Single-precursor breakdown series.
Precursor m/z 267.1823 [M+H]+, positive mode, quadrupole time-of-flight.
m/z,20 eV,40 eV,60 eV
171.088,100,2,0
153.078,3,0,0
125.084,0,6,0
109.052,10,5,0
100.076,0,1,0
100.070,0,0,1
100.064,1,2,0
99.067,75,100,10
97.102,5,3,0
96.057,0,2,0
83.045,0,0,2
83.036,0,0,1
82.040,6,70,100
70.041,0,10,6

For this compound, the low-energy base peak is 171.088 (C6H11N4O2+) and the high-energy base peak is 82.040 (C3H4N3+).
1. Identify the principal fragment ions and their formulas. 171.088 C6H11N4O2+, 99.067 C3H7N4+, 82.040 C3H4N3+, 70.041 C2H4N3+
2. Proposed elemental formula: C13H22N4O2
3. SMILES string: CC(OC1CCCCCC1)C(=O)NCc1nnc[nH]1
4. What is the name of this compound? 2-(cycloheptyloxy)-N-[(4H-1,2,4-triazol-3-yl)methyl]propanamide
